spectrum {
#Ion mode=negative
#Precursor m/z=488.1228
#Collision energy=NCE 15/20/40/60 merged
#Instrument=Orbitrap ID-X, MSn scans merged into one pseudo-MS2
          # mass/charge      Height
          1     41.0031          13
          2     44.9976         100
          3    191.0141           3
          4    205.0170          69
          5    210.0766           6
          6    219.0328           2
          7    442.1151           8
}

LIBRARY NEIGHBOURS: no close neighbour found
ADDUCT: [M+HCOO]-
NEUTRAL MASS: 443.1248
FORMULA: C22H22ClN3O5
FRAGMENTS: 210.0766 C10H12NO4-; 205.0170 C10H6ClN2O-; 41.0031 C2HO-
SMILES: COc1cc(C(=O)NCCn2nc(-c3ccc(Cl)cc3)ccc2=O)cc(OC)c1OC
